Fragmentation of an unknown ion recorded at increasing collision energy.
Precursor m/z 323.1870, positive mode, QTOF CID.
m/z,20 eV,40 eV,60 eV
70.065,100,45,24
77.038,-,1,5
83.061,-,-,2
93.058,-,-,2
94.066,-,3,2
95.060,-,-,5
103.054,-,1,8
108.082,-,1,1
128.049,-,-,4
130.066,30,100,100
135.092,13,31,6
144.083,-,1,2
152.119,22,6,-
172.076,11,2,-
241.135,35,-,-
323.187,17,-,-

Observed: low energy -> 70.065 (C4H8N+) base peak; high energy -> 130.066 (C9H8N+) base peak.
adduct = [M+H]+
formula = C19H22N4O
smiles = Cn1cc(C2CCCN2C(=O)CCc2c[nH]c3ccccc23)cn1
name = 3-(1H-indol-3-yl)-1-[2-(1-methyl-1H-pyrazol-4-yl)pyrrolidin-1-yl]propan-1-one
